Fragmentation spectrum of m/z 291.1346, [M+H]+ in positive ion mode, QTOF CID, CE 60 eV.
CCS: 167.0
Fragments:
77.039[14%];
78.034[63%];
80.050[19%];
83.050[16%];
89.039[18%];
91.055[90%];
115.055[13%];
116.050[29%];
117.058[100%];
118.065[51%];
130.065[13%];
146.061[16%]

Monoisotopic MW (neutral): 290.1267
Precursor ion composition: C15H19N2O4+
Interpreted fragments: 146.061 C9H8NO+; 118.065 C8H8N+; 117.058 C8H7N+; 116.050 C8H6N+; 91.055 C7H7+; 83.050 C5H7O+; 80.050 C5H6N+; 78.034 C5H4N+
Propose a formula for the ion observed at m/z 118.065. C8H8N+
Mass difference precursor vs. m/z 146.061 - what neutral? C6H11NO3
What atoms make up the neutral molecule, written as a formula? C15H18N2O4
What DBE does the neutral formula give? 8
Q: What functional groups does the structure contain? carboxylic acid; amide; pyridine
SMILES: C1CC(CN(C(=O)c2ccnc(C(=O)O)c2)C2CC2)CO1
